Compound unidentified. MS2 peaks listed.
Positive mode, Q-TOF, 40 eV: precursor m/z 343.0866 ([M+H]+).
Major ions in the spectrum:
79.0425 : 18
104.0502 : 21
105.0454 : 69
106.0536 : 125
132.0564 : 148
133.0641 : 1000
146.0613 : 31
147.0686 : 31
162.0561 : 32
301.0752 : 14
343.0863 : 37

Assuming [M+H]+, subtracting the adduct gives 343.0866 - 1.0073 = 342.0793 Da for the neutral.
Considering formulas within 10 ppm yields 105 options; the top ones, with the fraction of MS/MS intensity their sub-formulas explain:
C16H12ClFN6 -0.8 ppm, 100%
C10H13F3N4O6 +1.8 ppm, 100%
C16H14N4O3S +1.9 ppm, 100%
C16H14N4O3S or C16H12ClFN6? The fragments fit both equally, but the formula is C16H14N4O3S (+1.9 ppm, RDBE 12).
Fragment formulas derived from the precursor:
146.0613 C9H8NO+, loss of C7H7N3O2S
133.0641 C9H9O+, loss of C7H6N4O2S
132.0564 C7H6N3+, loss of C9H9NO3S
The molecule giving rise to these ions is O=C1CCc2cc(S(=O)(=O)Nc3ccc4cn[nH]c4c3)ccc2N1 (C16H14N4O3S).
